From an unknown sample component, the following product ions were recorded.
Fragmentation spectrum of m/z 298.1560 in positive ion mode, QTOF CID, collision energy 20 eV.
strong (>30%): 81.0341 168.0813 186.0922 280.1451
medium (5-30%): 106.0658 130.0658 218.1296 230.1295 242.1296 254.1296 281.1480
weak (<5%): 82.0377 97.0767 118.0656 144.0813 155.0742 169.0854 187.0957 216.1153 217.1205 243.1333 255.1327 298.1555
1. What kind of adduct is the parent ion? [M+H]+
2. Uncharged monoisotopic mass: 297.1477
3. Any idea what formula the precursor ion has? C17H20N3O2+
4. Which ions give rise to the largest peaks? 280.1451 C17H18N3O+, 254.1296 C15H16N3O+, 230.1295 C13H16N3O+, 186.0922 C12H12NO+, 168.0813 C12H10N+, 130.0658 C9H8N+, 106.0658 C7H8N+, 81.0341 C5H5O+
5. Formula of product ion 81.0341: C5H5O+
6. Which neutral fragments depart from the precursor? H2O (water) to 280.1451
7. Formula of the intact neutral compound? C17H19N3O2
8. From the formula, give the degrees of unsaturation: 10
9. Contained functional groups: amide, aniline nitrogen, nitrile, benzene ring, furan
10. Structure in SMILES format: CN(CCC#N)C(=O)CN(Cc1ccco1)c1ccccc1
11. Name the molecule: N-(2-cyanoethyl)-2-{[(furan-2-yl)methyl](phenyl)amino}-N-methylacetamide
